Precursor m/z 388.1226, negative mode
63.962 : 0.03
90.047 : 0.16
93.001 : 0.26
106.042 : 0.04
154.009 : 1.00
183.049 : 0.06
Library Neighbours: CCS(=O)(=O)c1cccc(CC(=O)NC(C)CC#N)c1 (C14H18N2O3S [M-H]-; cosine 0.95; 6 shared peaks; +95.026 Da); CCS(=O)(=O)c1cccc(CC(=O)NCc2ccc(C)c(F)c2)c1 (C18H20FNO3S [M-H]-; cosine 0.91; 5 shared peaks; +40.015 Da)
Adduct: [M+HCOO]-
Formula: C19H21NO3S
Precursor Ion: C20H22NO5S-
Fragments: 183.049 C9H11O2S-, 154.009 C7H6O2S-, 93.001 C2H5O2S-, 90.047 C7H6-, 63.962 O2S-
Smiles: c12ccccc1CCC2NC(=O)Cc1cccc(S(=O)(=O)CC)c1
Instrument: Bruker timsTOF Pro 2
Collision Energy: 60 eV
Ccs: 187.0
